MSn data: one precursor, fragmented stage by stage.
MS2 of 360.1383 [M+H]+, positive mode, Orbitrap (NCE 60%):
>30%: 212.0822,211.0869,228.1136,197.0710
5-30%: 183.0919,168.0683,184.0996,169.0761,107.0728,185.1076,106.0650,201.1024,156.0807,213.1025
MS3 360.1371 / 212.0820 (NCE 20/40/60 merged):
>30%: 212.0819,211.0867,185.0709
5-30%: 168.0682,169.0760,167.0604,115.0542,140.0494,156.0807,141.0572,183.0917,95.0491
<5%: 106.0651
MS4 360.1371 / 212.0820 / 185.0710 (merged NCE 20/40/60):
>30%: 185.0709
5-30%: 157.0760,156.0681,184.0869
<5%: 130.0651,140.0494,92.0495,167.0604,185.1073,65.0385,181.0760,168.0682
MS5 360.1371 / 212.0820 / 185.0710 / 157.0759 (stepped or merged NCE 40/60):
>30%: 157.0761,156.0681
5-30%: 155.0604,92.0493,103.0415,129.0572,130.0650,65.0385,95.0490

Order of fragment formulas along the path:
C18H22N3O3S+, minus C6H12O2S gives C12H10N3O+, minus CHN gives C11H9N2O+, minus CO gives C10H9N2+
FORMULA: C18H21N3O3S
SMILES: CN(c1ccccc1)c1ccc(C(=O)NC2CCS(=O)(=O)CC2)cn1
